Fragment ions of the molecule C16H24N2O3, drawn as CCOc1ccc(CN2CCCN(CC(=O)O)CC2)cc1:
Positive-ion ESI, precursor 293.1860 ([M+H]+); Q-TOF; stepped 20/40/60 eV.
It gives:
- over 30%: 107.050	135.081
- 5 to 30%: 77.040	293.187
- up to 5%: 79.055
Collision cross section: 170.4
